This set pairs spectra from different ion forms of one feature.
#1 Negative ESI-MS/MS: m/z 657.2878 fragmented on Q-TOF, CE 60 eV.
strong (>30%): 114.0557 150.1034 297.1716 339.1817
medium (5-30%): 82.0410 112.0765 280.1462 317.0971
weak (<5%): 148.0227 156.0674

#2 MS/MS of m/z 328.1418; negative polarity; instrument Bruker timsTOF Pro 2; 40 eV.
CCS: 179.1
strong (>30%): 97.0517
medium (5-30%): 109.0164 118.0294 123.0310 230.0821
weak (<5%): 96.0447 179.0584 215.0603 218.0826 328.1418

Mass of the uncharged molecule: 329.1475 from 657.2878 as [2M-H]-, 329.1491 from 328.1418 as [M-H]-.
Q: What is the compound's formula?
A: C16H19N5O3
Q: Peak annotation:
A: from the [M-H]- precursor, 230.0821 C13H12NO3-, 123.0310 C4H3N4O-, 118.0294 C7H4NO-, 109.0164 C3HN4O-, 97.0517 C3H5N4-
Q: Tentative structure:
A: COc1ccc(CN2CC(C(=O)Nc3n[nH]c(C)n3)CC2=O)cc1
